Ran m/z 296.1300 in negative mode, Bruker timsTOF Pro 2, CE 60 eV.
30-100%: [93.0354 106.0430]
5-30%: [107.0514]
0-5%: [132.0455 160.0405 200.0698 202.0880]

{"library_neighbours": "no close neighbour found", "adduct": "[M-H]-", "neutral_mass": "297.1365", "formula": "C18H19NO3", "fragments": "202.0880 C12H12NO2-; 132.0455 C8H6NO-; 107.0514 C7H7O-; 106.0430 C7H6O-; 93.0354 C6H5O-", "groups": "amide, phenol, benzene ring, pyrrolidine", "smiles": "Cc1ccc(C(=O)N2CCC(Oc3ccccc3)C2)cc1O"}
